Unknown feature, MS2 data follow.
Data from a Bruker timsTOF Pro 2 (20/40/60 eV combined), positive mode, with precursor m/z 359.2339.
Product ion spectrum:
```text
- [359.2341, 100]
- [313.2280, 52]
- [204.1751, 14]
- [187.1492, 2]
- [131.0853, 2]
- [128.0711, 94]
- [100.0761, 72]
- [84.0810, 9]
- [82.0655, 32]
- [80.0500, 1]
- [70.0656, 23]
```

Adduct [M+H]+ -> M = 359.2339 - 1.0073 = 358.2266 Da
Got 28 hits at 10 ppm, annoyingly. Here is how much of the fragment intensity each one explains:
C18H31FN2O4 -0.5 ppm, 82%
C21H30N2O3 +2.7 ppm, 99%
C15H31N6O2P +5.6 ppm, 99%
C18H34N2O3S -6.7 ppm, 82%
Tied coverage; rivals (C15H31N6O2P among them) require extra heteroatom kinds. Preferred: C21H30N2O3, +2.7 ppm, RDBE 8.
Interpretation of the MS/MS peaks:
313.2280 C20H29N2O+, loss of formic acid (or H2O + CO) (CH2O2)
204.1751 C14H22N+, loss of C7H9NO3
128.0711 C6H10NO2+, loss of C15H21NO
100.0761 C5H10NO+, loss of C16H21NO2
84.0810 C5H10N+, loss of C16H21NO3
82.0655 C5H8N+, loss of C16H23NO3
70.0656 C4H8N+, loss of C17H23NO3; pyrrolinium (proline/pyrrolidine immonium)
Confirmed: CC(C)(C)c1ccc(C2CCCN2C(=O)CN2CCCC2C(=O)O)cc1 (C21H30N2O3).
